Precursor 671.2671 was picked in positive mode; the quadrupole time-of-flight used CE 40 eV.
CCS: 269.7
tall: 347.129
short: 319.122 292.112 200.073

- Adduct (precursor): [2M+Na]+
- Determine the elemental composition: C18H17FN4O
